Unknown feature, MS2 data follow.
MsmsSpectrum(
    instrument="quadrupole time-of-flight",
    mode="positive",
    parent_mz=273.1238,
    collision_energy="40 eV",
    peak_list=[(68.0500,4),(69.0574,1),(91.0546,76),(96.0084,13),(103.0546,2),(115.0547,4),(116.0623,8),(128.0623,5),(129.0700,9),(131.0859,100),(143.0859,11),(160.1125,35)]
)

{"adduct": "[M+H]+", "formula": "C15H16N2O3", "smiles": "O=C(O)c1coc(CN2CCCC2c2ccccc2)n1", "name": "2-[(2-phenylpyrrolidin-1-yl)methyl]-1,3-oxazole-4-carboxylic acid"}
